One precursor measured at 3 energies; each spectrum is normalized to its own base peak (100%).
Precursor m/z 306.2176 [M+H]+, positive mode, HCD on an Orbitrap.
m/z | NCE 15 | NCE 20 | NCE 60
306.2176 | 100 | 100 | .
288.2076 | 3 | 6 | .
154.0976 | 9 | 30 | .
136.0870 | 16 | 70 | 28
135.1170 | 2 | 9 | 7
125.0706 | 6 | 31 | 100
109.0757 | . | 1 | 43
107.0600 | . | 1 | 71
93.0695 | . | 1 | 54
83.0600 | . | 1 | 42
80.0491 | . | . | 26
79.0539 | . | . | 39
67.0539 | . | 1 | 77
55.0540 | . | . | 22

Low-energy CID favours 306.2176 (C17H28N3O2+), whereas high-energy CID favours 125.0706 (C6H9N2O+).
1. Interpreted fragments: 154.0976 C7H12N3O+, 136.0870 C7H10N3+, 125.0706 C6H9N2O+, 109.0757 C6H9N2+, 107.0600 C6H7N2+, 93.0695 C7H9+, 83.0600 C4H7N2+, 80.0491 C5H6N+
2. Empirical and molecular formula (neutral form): C17H27N3O2
3. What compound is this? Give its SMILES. Cn1nccc1C1(O)CN(C(=O)CCCC2CCCCC2)C1
